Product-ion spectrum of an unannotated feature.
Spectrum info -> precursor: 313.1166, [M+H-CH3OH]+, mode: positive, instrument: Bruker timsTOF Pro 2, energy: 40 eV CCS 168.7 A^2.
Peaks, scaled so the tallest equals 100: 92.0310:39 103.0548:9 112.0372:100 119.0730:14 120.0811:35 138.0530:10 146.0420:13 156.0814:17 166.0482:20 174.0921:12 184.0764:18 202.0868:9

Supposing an [M+H-CH3OH]+ ion, M works out to 313.1166 + 31.0189 = 344.1355 Da.
With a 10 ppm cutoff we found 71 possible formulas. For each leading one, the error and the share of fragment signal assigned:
C11H17FN8O4 -0.4 ppm, 100%
C16H19F3N2O3 +2.2 ppm, 100%
C14H16N8O3 +2.9 ppm, 100%
The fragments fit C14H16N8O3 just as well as C16H19F3N2O3, but the true formula is C16H19F3N2O3 (+2.2 ppm, RDBE 7).
What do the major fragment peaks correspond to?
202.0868 C12H12NO2+, loss of C3H4F3N
166.0482 C6H7F3NO+, loss of C9H9NO
138.0530 C5H7F3N+, loss of C10H9NO2
120.0811 C8H10N+, loss of C7H6F3NO2
119.0730 C8H9N+, loss of C7H7F3NO2
112.0372 C3H5F3N+, loss of C12H11NO2
92.0310 C3H4F2N+, loss of C12H12FNO2
The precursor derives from N-[3-(1-methoxyethyl)phenyl]-5-oxo-1-(2,2,2-trifluoroethyl)pyrrolidine-3-carboxamide (C16H19F3N2O3), SMILES COC(C)c1cccc(NC(=O)C2CC(=O)N(CC(F)(F)F)C2)c1.
